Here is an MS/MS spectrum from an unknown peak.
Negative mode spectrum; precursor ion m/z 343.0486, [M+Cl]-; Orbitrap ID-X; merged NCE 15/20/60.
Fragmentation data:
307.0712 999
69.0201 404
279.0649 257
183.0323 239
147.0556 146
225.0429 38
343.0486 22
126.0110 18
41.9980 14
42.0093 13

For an [M+Cl]- ion, the uncharged species has mass 343.0486 - 34.9694 = 308.0792 Da.
Accurate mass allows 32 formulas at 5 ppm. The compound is C12H13ClN6O2 (+1.1 ppm, 9 rings plus double bonds).
Working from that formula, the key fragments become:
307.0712 C12H12ClN6O2-, loss of hydrogen chloride (ClH)
183.0323 C8H8ClN2O-, loss of C4H5ClN4O
147.0556 C8H7N2O-, loss of C4H6Cl2N4O
69.0201 CHN4-, loss of C11H12Cl2N2O2
It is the C12H13ClN6O2 compound drawn as CNC(=O)c1cc(NC(=O)CCn2cnnn2)ccc1Cl.
